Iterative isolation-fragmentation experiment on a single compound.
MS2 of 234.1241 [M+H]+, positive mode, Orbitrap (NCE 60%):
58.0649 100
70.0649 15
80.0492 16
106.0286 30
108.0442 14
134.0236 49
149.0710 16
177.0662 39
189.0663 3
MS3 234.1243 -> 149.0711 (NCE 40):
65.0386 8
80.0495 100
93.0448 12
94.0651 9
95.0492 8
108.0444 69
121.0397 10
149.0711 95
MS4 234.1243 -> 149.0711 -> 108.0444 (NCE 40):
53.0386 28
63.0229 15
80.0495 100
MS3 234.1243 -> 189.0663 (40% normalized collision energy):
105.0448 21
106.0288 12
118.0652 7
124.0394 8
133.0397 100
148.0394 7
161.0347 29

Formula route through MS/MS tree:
C12H16N3O2+ -(C4H7NO)-> C8H9N2O+ -(C2H3N)-> C6H6NO+
C12H16N3O2+ -(C2H7N)-> C10H9N2O2+
Formula: C12H15N3O2
Class: Organoheterocyclic compounds > Diazinanes > Piperazines
Smiles: CN1CCN(c2cccc3[nH]c(=O)oc23)CC1
Name: Pardoprunox
